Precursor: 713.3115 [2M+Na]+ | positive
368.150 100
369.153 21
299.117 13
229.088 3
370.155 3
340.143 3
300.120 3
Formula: C17H20FN5O2
Fragments: 368.150 C17H20FN5NaO2+
Groups: amide; lactam; benzene ring; aryl fluoride
Smiles: CC(=O)NCc1cn(C2CCCN(c3ccc(F)cc3C)C2=O)nn1
Instrument: Bruker timsTOF Pro 2
Collision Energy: 20/40/60 eV combined
Ccs: 245.5
